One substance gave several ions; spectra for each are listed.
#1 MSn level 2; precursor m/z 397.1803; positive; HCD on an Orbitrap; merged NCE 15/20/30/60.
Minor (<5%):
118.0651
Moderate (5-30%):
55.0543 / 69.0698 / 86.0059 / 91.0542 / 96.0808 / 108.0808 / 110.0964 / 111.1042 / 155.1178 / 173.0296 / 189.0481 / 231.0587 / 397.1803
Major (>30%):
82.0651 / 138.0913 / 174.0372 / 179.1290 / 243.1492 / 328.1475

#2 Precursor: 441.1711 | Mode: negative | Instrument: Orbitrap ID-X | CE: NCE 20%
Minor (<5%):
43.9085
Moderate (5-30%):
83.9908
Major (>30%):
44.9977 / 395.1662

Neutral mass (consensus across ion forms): 396.1730 from 397.1803 as [M+H]+, 396.1729 from 441.1711 as [M+HCOO]-
1. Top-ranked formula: C20H24N6OS
2. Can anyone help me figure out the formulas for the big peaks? from the [M+HCOO]- precursor, 395.1662 C20H23N6OS-, 83.9908 C3H2NS-
3. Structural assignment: s1ccnc1C(NC(=O)CN1CCC(Cn2ccnn2)CC1)c1ccccc1
